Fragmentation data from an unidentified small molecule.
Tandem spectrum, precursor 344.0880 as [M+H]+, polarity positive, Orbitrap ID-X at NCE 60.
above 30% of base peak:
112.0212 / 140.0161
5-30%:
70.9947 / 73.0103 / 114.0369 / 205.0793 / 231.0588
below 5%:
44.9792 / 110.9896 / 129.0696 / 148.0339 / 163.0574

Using [M+H]+, the arithmetic 344.0880 - 1.0073 gives 343.0807 Da for M.
Only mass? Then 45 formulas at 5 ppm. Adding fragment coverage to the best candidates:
C15H19FNO3PS 0.0 ppm, 100%
C14H15F2N3O3S +1.5 ppm, 100%
C17H17N3OS2 -1.7 ppm, 100%
C11H16F3N3O4S -1.9 ppm, 100%
Result: C17H17N3OS2 (-1.7 ppm, RDBE 11). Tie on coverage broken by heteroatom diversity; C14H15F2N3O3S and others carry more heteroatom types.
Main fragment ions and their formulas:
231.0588 C12H11N2OS+, loss of C5H7NS
205.0793 C11H13N2S+, loss of C6H5NOS
140.0161 C6H6NOS+, loss of C11H12N2S
114.0369 C5H8NS+, loss of C12H10N2OS
112.0212 C5H6NS+, loss of C12H12N2OS
110.9896 C5H3OS+, loss of C12H15N3S
Structural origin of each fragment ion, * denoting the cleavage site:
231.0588 *C(=O)Nc1nc(-c2ccc(C)cc2)c(C)s1
205.0793 *Nc1nc(-c2ccc(C)cc2)c(C)s1
140.0161 *C(=O)c1sc(C)nc1C
114.0369 *c1sc(C)nc1C
The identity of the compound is Cc1ccc(-c2nc(NC(=O)c3sc(C)nc3C)sc2C)cc1, formula C17H17N3OS2.
Be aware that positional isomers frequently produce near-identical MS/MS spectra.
